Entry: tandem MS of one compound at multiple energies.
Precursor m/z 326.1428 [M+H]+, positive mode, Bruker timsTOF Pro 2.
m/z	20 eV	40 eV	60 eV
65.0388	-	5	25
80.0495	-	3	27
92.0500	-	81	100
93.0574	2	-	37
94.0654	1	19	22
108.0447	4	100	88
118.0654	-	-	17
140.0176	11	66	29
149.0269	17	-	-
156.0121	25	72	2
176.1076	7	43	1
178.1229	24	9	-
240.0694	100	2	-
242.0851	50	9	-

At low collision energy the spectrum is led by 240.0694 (C11H14NO3S+); at high energy, 92.0500 (C6H6N+) takes over.
fragments	242.0851 C11H16NO3S+, 240.0694 C11H14NO3S+, 178.1229 C11H16NO+, 176.1076 C11H14NO+, 156.0121 C6H6NO2S+, 149.0269 C5H9O3S+, 140.0176 C6H6NOS+, 118.0654 C8H8N+
formula	C16H23NO4S
smiles	CCC(C)C(=O)Nc1ccc(S(=O)(=O)CC2CCCO2)cc1
